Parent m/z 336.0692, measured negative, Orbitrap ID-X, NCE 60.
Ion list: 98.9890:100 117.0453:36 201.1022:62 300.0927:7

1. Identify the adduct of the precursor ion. [M+Cl]-
2. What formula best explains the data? C14H15N5OS
3. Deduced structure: CC(C)CC(=O)Nc1cccc(-c2nn3cnnc3s2)c1
